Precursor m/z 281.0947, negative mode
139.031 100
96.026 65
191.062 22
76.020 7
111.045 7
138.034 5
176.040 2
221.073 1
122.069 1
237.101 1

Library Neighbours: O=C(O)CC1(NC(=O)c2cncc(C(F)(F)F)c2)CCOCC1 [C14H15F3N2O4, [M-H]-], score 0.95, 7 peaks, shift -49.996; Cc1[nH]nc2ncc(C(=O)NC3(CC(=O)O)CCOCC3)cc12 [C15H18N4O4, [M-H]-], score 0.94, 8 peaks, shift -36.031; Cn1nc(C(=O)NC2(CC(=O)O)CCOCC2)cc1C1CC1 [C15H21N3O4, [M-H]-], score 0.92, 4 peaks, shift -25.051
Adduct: [M-H]-
Neutral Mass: 282.1016
Formula: C13H15FN2O4
Fragments: 191.062 C10H8FN2O-, 139.031 C6H4FN2O-, 96.026 C5H3FN-
Smiles: O=C(O)CC1(NC(=O)c2cncc(F)c2)CCOCC1
Name: 2-[4-(5-fluoropyridine-3-amido)oxan-4-yl]acetic acid
Instrument: Bruker timsTOF Pro 2
Collision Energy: 40 eV
Ccs: 162.0
